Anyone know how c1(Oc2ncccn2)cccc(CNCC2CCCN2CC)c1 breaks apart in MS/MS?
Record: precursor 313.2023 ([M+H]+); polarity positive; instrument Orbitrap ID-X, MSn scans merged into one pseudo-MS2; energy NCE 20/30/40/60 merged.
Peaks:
Peak m/z:
112.1118 84.0806 56.0494 313.2021 55.0541 42.0338 176.0619
Intensity:
1000 325 150 107 82 40 38
label:
[C7H14N+] [C5H10N+] [C3H6N+] [C18H25N4O+] [C4H7+] [C2H4N+] -
